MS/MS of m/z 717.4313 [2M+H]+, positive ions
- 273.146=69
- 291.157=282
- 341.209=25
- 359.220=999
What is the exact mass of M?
358.2117
Proposed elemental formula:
C18H26N6O2
What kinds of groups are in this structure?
amide; alcohol; pyrazole
Deduced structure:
Cn1cnnc1C1CC(O)C(CNC(=O)c2ccnn2C2CCCC2)C1
MS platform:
Bruker timsTOF Pro 2
CE:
40 eV
Collision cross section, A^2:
260.6
